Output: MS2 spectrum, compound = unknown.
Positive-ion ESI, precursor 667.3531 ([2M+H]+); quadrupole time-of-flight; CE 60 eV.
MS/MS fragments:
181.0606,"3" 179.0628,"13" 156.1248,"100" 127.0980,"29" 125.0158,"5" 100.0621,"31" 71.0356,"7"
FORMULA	C17H24ClN5
SMILES	CCCCn1nnnc1CNC1(c2ccc(Cl)cc2)CCCC1
